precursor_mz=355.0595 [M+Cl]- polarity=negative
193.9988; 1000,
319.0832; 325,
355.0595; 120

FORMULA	C14H16ClF3N2O
NEUTRAL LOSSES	ClH (hydrogen chloride) to 319.0832
SMILES	N(C(=O)NC1CCCCC1)c1ccc(Cl)c(C(F)(F)F)c1
INSTRUMENT	Orbitrap ID-X, MSn scans merged into one pseudo-MS2
COLLISION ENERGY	stepped or merged NCE 20/30/40/60
